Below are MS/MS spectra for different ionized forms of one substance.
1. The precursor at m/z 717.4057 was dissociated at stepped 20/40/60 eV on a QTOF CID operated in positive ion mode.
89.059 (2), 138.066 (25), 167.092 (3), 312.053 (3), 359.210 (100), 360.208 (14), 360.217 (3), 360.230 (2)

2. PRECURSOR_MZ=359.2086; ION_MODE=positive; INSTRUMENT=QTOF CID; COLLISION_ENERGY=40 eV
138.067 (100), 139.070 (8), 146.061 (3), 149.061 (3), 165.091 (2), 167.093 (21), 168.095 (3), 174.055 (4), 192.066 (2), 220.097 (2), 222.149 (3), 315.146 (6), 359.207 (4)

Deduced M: 358.1992 from 717.4057 as [2M+H]+; 358.2013 from 359.2086 as [M+H]+.
Question: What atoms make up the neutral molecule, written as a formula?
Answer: C19H26N4O3
Question: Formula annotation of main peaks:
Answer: from the [2M+H]+ precursor, 359.210 C19H27N4O3+, 167.092 C7H11N4O+, 138.066 C6H8N3O+
Question: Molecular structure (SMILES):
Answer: CCOc1cc2c(cc1OCC)CN(C(=O)c1c(C)nn(C)c1N)CC2
